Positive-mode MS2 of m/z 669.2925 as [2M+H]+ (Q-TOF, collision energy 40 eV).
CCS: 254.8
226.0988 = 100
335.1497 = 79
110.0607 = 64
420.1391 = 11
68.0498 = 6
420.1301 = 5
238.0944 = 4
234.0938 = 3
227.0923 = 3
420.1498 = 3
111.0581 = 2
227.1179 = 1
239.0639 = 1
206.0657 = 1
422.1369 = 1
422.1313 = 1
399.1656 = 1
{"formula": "C19H18N4O2", "smiles": "Cc1noc(C)c1CNc1nnc(Cc2ccc3ccccc3c2)o1"}
